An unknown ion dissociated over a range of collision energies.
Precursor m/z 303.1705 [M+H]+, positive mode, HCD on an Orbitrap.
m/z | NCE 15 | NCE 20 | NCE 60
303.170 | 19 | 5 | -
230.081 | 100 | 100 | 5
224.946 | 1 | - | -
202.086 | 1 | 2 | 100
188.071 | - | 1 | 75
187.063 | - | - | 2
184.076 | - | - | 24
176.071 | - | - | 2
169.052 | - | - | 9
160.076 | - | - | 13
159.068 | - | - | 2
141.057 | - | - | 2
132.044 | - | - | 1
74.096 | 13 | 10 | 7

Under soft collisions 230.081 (C13H12NO3+) leads; under hard collisions 202.086 (C12H12NO2+) leads.
Product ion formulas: 230.081 C13H12NO3+, 202.086 C12H12NO2+, 188.071 C11H10NO2+, 184.076 C12H10NO+, 160.076 C10H10NO+, 74.096 C4H12N+
Suggest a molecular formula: C17H22N2O3
What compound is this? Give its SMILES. CCCN(C)C(=O)CCc1cc2cc(OC)ccc2[nH]c1=O
